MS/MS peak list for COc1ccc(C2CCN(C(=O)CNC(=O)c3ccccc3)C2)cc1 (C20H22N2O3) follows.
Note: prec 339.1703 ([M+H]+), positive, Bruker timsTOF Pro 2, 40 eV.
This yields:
m/z 105.034 100; 77.039 16; 178.124 15; 161.097 13; 190.123 9; 121.066 6; 134.061 3; 146.073 2
Ion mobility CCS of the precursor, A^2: 188.0
